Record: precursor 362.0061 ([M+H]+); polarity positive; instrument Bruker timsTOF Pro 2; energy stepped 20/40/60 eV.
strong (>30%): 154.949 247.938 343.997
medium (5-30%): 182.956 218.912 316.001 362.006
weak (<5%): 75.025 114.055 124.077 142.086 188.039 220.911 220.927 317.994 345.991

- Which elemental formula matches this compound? C13H16BrNO4S
- Enter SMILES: OC(=O)C1CCN(S(=O)(=O)c2ccccc2Br)C1CC
- What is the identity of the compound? 1-(2-bromobenzenesulfonyl)-2-ethylpyrrolidine-3-carboxylic acid
